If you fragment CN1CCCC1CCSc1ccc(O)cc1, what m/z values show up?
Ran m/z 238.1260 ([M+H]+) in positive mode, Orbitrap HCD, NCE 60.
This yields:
INTENSE (>30%):
58.0649 [C3H8N+]; 84.0804 [C5H10N+]
MODERATE (5-30%):
44.0493 [C2H6N+]; 44.9792 [CHS+]; 70.0648 [C4H8N+]; 81.0695 [C6H9+]; 112.1117 [C7H14N+]; 139.0209 [C7H7OS+]
